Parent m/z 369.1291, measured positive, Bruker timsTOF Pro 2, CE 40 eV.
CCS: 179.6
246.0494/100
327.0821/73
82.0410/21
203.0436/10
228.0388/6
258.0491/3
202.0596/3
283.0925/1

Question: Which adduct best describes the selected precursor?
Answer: [M+H]+
Question: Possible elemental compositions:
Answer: C17H19ClF2N4O (+0.8 ppm), C13H24ClF3O6 (+1.3 ppm), C15H15F3N6O2 (+2.6 ppm); 114 CHNOPSFCl formulas within 10 ppm
Question: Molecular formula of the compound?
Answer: C15H15F3N6O2
Question: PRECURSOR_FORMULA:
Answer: C15H16F3N6O2+
Question: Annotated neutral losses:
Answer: C3H6 (propene) to 327.0821
Question: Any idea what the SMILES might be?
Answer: CC(C)n1ncnc1Cn1c(=O)c2ccc(C(F)(F)F)nc2n(C)c1=O
